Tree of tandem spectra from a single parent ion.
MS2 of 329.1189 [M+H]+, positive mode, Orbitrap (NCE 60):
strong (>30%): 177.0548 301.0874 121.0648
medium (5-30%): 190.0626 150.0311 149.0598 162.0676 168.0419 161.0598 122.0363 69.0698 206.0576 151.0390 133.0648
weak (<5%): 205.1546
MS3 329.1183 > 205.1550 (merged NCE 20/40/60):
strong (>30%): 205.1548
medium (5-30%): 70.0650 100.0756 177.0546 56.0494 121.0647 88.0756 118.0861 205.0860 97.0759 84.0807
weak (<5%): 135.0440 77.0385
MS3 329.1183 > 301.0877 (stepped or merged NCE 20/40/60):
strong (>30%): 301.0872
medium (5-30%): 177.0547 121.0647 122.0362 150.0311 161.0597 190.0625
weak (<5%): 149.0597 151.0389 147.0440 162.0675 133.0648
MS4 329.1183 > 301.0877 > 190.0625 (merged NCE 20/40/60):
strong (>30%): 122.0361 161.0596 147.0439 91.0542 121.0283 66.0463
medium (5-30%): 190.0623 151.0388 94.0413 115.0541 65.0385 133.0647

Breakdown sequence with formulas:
C19H18FO4+ -(C2H4)-> C17H14FO4+ -(C6H4FO)-> C11H10O3+
- So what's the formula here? C19H17FO4
- Compound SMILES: c12ccc(OCC)c(C)c1oc(C)c(Oc1ccc(F)cc1)c2=O
